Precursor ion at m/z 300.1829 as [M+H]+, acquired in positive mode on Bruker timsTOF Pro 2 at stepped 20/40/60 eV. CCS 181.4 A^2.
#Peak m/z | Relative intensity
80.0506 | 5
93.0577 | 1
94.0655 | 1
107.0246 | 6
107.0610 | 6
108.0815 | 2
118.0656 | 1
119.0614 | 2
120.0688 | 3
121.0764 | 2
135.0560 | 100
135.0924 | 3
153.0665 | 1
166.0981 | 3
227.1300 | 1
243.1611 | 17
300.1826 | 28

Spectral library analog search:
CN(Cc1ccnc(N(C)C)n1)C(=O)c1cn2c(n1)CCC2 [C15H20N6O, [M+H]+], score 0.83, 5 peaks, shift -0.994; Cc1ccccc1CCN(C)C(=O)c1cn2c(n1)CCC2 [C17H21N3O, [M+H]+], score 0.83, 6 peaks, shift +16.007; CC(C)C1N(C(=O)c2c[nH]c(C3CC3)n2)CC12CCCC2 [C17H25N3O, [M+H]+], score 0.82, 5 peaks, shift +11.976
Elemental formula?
C16H21N5O
What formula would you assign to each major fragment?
135.0560 C7H7N2O+, 107.0610 C6H7N2+, 107.0246 C5H3N2O+
Annotated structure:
CC(C)c1ncc(CN(C)C(=O)c2cn3c(n2)CCC3)cn1
